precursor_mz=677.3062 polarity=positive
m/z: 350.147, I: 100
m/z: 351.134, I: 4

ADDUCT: [2M+Na]+
NEUTRAL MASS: 327.1583
FORMULA: C18H21N3O3
FRAGMENTS: 350.147 C18H21N3NaO3+
INSTRUMENT: Bruker timsTOF Pro 2
COLLISION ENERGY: 20 eV
CCS: 272.3
